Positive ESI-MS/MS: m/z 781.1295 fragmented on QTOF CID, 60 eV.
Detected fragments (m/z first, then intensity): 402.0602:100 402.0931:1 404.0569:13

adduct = [2M+Na]+
formula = C18H13ClF3N3O
